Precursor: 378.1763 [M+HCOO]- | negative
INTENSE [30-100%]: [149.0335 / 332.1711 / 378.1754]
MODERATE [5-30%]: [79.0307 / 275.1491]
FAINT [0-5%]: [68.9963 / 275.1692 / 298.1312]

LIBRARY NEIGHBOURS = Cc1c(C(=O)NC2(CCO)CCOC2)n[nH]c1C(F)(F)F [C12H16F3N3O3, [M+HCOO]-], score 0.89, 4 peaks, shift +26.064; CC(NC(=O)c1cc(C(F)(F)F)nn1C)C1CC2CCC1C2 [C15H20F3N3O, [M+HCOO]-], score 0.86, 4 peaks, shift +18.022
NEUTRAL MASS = 333.1776
CANDIDATE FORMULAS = C14H22F3N5O (+1.4 ppm), C15H27NO7 (-2.0 ppm), C16H28FNO3S (+2.1 ppm), C11H26F3N5OS (-8.8 ppm); 24 CHNOPSFCl formulas within 10 ppm
FORMULA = C14H22F3N5O
SMILES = c1c(C(F)(F)F)nn(C)c1CN1CCCCC1CNC(=O)NC
INSTRUMENT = Bruker timsTOF Pro 2
COLLISION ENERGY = stepped 20/40/60 eV
CCS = 186.6
